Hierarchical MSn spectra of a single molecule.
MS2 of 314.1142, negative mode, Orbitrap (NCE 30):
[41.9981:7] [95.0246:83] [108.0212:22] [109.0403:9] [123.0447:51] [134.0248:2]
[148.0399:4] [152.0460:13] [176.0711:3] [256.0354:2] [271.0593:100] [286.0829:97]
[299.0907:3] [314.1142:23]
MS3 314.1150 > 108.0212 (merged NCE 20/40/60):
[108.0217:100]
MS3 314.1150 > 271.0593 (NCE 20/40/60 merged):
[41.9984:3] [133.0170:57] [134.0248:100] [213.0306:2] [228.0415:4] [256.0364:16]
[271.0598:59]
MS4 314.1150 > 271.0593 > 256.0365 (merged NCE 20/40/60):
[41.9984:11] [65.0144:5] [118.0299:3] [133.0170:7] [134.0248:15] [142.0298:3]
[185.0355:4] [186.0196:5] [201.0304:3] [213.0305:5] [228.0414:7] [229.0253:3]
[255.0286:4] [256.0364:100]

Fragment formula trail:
C16H16N3O4- -(C12H14O3)-> C4H2N3O-
C16H16N3O4- -(C3H7)-> C13H9N3O4- -(CH3)-> C12H6N3O4-
1. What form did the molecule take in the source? [M-H]-
2. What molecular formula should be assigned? C16H17N3O4
3. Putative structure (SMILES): COc1ccc2c(c1)C(NC(=O)c1cnc(OC)nc1)CCO2
